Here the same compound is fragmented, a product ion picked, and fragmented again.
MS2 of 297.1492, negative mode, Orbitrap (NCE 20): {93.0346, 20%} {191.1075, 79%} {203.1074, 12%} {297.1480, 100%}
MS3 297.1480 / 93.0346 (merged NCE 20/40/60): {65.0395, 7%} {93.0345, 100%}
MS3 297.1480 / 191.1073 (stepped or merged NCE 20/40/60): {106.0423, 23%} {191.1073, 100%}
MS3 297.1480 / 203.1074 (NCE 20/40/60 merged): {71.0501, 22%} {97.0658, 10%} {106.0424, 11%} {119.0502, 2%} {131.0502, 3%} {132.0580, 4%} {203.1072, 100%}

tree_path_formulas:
C19H21O3-, minus C13H16O2 gives C6H5O-
C19H21O3-, minus C7H6O gives C12H15O2-
C19H21O3-, minus C6H6O gives C13H15O2-
Q: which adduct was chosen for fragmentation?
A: [M-H]-
Q: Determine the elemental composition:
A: C19H22O3
Q: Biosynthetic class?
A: Shikimates and Phenylpropanoids; Diarylheptanoids
Q: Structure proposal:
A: O=C(CCCCc1ccc(O)cc1)CCc1ccc(O)cc1
Q: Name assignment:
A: Acerogenin G
Q: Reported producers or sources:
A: Parthenocissus tricuspidata, Curcuma kwangsiensis, Acer maximowiczianum
